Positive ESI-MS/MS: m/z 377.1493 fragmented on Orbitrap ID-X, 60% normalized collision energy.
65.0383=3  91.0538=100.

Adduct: [M+H]+
Neutral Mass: 376.1423
Formula: C22H20N2O4
Groups: amide; ketone; benzene ring; pyridine
Smiles: c1(NC(=O)c2cc(=O)c(OCc3ccccc3)cn2C)cccc(C(C)=O)c1
